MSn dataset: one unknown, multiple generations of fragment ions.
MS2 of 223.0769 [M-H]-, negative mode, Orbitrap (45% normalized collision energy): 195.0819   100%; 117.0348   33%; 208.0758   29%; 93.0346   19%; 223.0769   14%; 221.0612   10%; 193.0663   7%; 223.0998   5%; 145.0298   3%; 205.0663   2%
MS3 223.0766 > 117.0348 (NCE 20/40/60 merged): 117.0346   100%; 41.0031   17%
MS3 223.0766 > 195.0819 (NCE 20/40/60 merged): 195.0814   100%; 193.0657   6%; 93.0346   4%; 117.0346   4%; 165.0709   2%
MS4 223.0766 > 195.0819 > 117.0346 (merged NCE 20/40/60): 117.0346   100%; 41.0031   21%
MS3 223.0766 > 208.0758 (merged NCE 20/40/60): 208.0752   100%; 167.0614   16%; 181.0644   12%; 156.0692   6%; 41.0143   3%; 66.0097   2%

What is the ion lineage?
C15H11O2- -(C7H6O)-> C8H5O-
C15H11O2- -(CO)-> C14H11O- -(C6H6)-> C8H5O-
Formula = C15H12O2
Class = Phenylpropanoids and polyketides > Linear 1,3-diarylpropanoids
Smiles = O=C(C=Cc1ccccc1)c1ccccc1O
Name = 2'-Hydroxychalcone
